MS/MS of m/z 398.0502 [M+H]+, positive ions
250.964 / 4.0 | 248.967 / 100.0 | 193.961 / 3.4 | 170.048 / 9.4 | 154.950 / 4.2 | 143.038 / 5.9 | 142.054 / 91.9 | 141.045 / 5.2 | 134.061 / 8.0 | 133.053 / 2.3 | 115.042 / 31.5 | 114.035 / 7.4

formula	C19H16BrN3O2
precursor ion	C19H17BrN3O2+
smiles	COc1ccc2c(c1)CCN2C(=O)c1ccn(-c2cccc(Br)c2)n1
name	1-[1-(3-bromophenyl)-1H-pyrazole-3-carbonyl]-5-methoxy-2,3-dihydro-1H-indole
instrument	Bruker timsTOF Pro 2
collision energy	60 eV
ccs	188.5
